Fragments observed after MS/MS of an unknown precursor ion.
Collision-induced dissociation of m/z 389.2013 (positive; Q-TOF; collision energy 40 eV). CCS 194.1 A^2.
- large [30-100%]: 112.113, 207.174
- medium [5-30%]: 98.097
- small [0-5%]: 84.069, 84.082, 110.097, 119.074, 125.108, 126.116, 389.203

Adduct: [M+H]+
What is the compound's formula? C20H28N4O2S
Resolved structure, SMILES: Cc1nn(CCN2CCCCC2)c(C)c1S(=O)(=O)N1CCc2ccccc21
